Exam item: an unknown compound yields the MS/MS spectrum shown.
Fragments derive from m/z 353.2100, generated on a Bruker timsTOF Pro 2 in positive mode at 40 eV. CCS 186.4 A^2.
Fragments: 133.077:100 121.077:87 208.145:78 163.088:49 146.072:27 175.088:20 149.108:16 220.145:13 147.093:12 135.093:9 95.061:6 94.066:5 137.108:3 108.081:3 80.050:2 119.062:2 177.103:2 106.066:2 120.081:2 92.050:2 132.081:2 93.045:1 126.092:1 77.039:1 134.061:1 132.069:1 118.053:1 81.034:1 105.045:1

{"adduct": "[M+H]+", "formula": "C19H24N6O", "smiles": "CCN1C(=O)CCC(CNc2nc(C)ccc2C#N)C1c1cnn(C)c1"}
